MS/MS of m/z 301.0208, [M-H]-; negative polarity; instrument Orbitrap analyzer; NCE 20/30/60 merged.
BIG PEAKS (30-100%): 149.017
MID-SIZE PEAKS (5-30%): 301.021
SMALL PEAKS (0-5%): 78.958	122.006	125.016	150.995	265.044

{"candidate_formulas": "C15H11ClN2OS (0.0 ppm), C8H10F3N2O5P (+0.4 ppm), C12H9ClF2N2O3 (+3.6 ppm), C12H12ClFN2O2S (-3.7 ppm), C10H6ClF3N6 (-4.6 ppm); 30 CHNOPSFCl formulas within 5 ppm", "formula": "C15H11ClN2OS", "smiles": "O=C(Cc1ccccc1Cl)Nc1nc2ccccc2s1"}
